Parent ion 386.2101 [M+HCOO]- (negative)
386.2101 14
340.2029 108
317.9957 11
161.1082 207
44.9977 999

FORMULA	C20H27N3O2
FRAGMENTS	340.2029 C20H26N3O2-; 161.1082 C10H13N2-
NEUTRAL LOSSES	CH2O2 (formic acid from the adduct) to 340.2029
GROUPS	aniline nitrogen, urea, benzene ring, pyrrolidine
SMILES	O=C(Nc1ccccc1N1CCCC1)NC1C2CCOC2C12CCC2
INSTRUMENT	Orbitrap ID-X, MSn scans merged into one pseudo-MS2
COLLISION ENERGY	merged NCE 15/20/40/60
